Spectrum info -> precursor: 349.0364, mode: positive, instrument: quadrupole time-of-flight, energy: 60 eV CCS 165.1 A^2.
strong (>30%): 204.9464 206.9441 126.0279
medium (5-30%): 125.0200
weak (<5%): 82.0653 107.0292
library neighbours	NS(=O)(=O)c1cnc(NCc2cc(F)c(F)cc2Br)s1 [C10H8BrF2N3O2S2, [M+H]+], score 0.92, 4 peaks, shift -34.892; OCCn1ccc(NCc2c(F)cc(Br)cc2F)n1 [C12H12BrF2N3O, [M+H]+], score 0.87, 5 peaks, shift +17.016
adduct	[M+H]+
formula	C13H15BrF2N2O2
precursor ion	C13H16BrF2N2O2+
fragments	204.9464 C7H4BrF2+; 126.0279 C7H4F2+; 125.0200 C7H3F2+
smiles	NC(=O)C1(O)CCCN(Cc2c(F)ccc(Br)c2F)C1
